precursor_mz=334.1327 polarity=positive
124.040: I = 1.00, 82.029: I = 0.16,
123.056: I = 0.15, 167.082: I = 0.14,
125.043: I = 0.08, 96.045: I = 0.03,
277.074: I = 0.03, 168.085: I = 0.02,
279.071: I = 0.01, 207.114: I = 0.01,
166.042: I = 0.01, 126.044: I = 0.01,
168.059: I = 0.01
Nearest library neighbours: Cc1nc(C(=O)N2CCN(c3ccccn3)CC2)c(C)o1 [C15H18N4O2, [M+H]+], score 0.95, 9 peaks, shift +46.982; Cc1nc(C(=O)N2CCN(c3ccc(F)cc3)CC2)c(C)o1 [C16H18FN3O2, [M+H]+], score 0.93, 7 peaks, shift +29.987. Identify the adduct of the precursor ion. [M+H]+. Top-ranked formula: C17H20ClN3O2. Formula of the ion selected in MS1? C17H21ClN3O2+. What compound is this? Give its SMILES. Cc1nc(C(=O)N2CCN(c3cccc(Cl)c3)CC2C)c(C)o1. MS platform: Bruker timsTOF Pro 2. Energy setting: 40 eV. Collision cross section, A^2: 181.0.
